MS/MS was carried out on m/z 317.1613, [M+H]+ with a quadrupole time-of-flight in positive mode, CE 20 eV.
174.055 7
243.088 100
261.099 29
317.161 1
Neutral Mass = 316.1535
Candidate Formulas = C16H20N4O3 (+1.5 ppm), C16H28O2S2 (+3.0 ppm), C12H24F3N2O2P (+4.0 ppm), C15H25ClN2O3 (-4.3 ppm), C9H25FN6OS2 (+7.9 ppm); 36 CHNOPSFCl formulas within 10 ppm
Formula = C16H20N4O3
Neutral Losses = C4H8 (butene) to 261.099
Name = 5-(1-tert-butyl-1H-1,2,4-triazole-3-amido)-2,4-dimethylbenzoic acid
Smiles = Cc1cc(C)c(C(=O)O)cc1NC(=O)c1ncn(C(C)(C)C)n1
